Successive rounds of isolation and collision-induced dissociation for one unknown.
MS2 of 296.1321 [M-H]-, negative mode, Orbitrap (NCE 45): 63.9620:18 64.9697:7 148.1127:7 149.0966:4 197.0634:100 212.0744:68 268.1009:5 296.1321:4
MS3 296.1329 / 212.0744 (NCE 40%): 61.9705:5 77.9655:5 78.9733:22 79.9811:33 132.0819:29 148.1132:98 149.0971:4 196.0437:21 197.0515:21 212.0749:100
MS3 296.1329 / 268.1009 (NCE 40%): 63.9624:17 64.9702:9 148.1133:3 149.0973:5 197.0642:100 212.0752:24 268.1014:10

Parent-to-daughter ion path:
C15H22NO3S-, minus C5H8O gives C10H14NO2S-
C15H22NO3S-, minus C2H4 gives C13H18NO3S-
Which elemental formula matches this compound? C15H23NO3S. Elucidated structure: CC(C)(C)c1ccc(S(=O)(=O)NCC2(O)CCC2)cc1.
